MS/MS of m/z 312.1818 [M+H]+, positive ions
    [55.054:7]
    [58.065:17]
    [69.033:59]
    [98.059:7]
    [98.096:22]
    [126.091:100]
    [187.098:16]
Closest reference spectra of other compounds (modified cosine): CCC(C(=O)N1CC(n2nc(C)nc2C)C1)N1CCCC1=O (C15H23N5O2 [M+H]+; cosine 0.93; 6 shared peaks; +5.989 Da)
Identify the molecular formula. C17H21N5O
Peak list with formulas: 187.098 C10H11N4+; 126.091 C7H12NO+; 98.096 C6H12N+; 98.059 C5H8NO+; 69.033 C4H5O+; 58.065 C3H8N+; 55.054 C4H7+
Compute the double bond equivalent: 10
Structure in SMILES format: Cc1nc(NC(C)CN2CCCC2=O)cc(-c2ccccn2)n1
Which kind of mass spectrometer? Orbitrap ID-X
Which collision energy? NCE 60
